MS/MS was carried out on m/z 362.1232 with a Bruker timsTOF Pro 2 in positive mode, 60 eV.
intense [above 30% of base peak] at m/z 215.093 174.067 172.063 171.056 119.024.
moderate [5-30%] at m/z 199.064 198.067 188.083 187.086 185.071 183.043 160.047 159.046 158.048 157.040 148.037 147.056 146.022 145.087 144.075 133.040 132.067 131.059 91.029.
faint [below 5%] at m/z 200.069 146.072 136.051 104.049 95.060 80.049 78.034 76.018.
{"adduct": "[M+H]+", "neutral_mass": "361.1150", "precursor_ion": "C17H15F3N5O+", "fragments": "215.093 C11H11N4O+; 148.037 C6H5F3N+; 119.024 C6H3N2O+", "formula": "C17H14F3N5O", "rdbe": "12", "groups": "amide; pyridine; pyrazole; trifluoromethyl", "smiles": "c1(C)cc(C)n(-c2ccc(NC(=O)c3ccc(C(F)(F)F)cn3)cn2)n1"}
